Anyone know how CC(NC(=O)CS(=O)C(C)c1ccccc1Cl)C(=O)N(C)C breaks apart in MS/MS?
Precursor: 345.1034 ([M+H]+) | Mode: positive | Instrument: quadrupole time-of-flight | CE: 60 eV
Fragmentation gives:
W (<5%): 102.0459 [C8H6+]
M (5-30%): 139.0316 [C8H8Cl+]
S (>30%): 77.0389 [C6H5+], 103.0547 [C8H7+]
CCS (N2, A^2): 173.3
